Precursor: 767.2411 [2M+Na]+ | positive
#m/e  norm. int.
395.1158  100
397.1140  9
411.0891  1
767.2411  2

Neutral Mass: 372.1256
Formula: C18H20N4O3S
Instrument: Bruker timsTOF Pro 2
Collision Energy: 20 eV
Ccs: 273.1
